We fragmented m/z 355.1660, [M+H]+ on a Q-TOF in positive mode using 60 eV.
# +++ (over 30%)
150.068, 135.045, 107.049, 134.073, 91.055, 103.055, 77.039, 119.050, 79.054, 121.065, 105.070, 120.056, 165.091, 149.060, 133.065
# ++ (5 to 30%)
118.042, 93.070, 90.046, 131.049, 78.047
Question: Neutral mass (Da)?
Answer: 354.1580
Question: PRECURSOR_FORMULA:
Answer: C20H23N2O4+
Question: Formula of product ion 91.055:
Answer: C7H7+
Question: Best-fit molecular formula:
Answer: C20H22N2O4
Question: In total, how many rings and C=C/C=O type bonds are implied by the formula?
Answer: 11
Question: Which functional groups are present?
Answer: amide; methoxy; nitrile; benzene ring
Question: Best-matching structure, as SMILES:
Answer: COc1ccc(CCN(C)C(=O)COc2ccc(C#N)cc2)cc1OC
